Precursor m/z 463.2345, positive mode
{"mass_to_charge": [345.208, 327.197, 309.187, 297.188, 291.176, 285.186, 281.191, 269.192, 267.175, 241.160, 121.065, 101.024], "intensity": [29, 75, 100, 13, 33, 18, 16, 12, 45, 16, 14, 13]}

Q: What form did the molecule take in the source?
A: [M+H]+
Q: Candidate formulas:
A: C20H37F3O6S (+2.0 ppm), C14H33F3N10S2 (-2.4 ppm), C25H34O8 (+4.0 ppm); 88 CHNOPSFCl formulas within 5 ppm
Q: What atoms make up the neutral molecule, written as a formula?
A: C25H34O8
Q: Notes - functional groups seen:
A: carboxylic acid, ester, ketone, alcohol, steroid-type tetracycle
Q: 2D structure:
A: CC12CCC(=O)C=C1CCC1C2C(O)CC2(C)C1CCC2(O)C(=O)COC(=O)CCC(=O)O
Q: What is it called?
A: hydrocortisone hemisuccinate
Q: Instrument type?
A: Orbitrap ID-X
Q: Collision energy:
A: 20% (normalized)
